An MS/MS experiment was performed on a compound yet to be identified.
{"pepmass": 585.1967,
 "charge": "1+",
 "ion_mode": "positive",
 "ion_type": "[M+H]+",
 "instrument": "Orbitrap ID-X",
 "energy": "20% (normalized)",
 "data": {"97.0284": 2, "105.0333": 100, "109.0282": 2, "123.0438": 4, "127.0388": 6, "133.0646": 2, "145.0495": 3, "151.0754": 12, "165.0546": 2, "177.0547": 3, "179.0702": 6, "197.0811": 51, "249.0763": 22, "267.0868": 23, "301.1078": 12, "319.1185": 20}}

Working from [M+H]+: M = 585.1967 - 1.0073 = 584.1894 Da.
Of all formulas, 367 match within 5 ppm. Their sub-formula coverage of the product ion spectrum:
C26H28F4N4O7 0.0 ppm, 100%
C30H32O12 +0.1 ppm, 100%
C24H25FN10O7 +0.4 ppm, 100%
C25H29N8O7P -0.4 ppm, 100%
C28H34F2O9S +0.5 ppm, 100%
Parsimony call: C30H32O12 (+0.1 ppm, RDBE 15) beats C26H28F4N4O7, which covers the fragments equally but needs more heteroatom kinds.
Main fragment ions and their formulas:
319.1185 C17H19O6+, loss of C13H14O6
267.0868 C13H15O6+, loss of C17H18O6
249.0763 C13H13O5+, loss of C17H20O7
197.0811 C10H13O4+, loss of C20H20O8
105.0333 C7H5O+, loss of C23H28O11; benzoyl
Bond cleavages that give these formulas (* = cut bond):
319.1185 *OC12CC3C4(O)CC1(C)OC(O4)C32COC(=O)c1ccccc1
267.0868 *C1OC(COC(=O)c2ccccc2)C(O)C(O)C1O
Identification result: Benzoylpaeoniflorin (C30H32O12) with SMILES CC12CC3(O)OC(O1)C1(COC(=O)c4ccccc4)C3CC21OC1OC(COC(=O)c2ccccc2)C(O)C(O)C1O.
Natural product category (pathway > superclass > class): Terpenoids / Monoterpenoids / Pinane monoterpenoids
